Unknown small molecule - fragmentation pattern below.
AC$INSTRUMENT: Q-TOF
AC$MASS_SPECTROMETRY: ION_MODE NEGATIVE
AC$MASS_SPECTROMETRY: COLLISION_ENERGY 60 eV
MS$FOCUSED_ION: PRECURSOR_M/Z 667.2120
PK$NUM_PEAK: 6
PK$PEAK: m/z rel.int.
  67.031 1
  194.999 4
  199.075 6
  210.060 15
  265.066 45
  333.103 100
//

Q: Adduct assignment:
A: [2M-H]-
Q: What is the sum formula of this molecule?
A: C15H18N4O3S
Q: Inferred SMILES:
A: O=C(NCc1ccc(S(=O)(=O)N2CCCC2)cc1)c1cc[nH]n1
